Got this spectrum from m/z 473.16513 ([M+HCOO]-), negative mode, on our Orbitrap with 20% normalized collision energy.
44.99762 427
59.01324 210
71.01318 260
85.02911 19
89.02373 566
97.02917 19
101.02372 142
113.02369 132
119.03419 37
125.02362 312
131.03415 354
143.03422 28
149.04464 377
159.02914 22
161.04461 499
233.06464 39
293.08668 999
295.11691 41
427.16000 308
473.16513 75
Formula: C20H28O10
Fragments: 293.08668 C11H17O9-, 161.04461 C6H9O5-, 89.02373 C3H5O3-
Class: Fatty acyl glycosides
Name: Rosarin
Smiles: OCC1OC(OCC2OC(OCC=Cc3ccccc3)C(O)C(O)C2O)C(O)C1O
Main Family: Crassulaceae
